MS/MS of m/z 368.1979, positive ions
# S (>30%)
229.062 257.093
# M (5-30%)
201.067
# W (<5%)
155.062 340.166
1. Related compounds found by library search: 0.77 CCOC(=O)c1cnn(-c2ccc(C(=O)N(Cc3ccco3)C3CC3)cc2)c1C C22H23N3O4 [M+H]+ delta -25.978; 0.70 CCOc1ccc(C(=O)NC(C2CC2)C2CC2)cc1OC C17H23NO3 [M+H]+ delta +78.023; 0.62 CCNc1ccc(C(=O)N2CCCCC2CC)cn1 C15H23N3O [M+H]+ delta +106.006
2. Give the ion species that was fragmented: [M+H]+
3. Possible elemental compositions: C18H32ClF2NS (-1.6 ppm), C21H25N3O3 (+2.8 ppm), C11H23F6N7 (-3.5 ppm), C16H34ClN3S2 (+6.4 ppm); 46 CHNOPSFCl formulas within 10 ppm
4. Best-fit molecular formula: C21H25N3O3
5. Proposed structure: CCOC(=O)c1cnn(-c2ccc(C(=O)N3CCCC4(CC4)C3)cc2)c1C
6. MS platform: Bruker timsTOF Pro 2
7. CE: 40 eV
8. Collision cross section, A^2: 201.2
